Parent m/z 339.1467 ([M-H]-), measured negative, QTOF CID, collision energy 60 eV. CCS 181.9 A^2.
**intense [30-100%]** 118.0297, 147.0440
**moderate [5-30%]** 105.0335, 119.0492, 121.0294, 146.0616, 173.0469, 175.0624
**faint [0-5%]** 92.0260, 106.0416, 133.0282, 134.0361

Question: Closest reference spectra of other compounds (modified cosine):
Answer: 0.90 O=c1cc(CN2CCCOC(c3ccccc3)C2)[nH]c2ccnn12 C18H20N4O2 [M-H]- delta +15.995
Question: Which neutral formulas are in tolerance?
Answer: C18H20N4O3 (+1.3 ppm), C15H21FN4O4 (-2.1 ppm), C12H21N8O2P (+4.3 ppm), C10H21FN6O6 (+9.7 ppm); 51 CHNOPSFCl formulas within 10 ppm
Question: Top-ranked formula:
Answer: C18H20N4O3
Question: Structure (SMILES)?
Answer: COc1cccc(C2CN(Cc3cc(=O)n4nccc4[nH]3)CCO2)c1
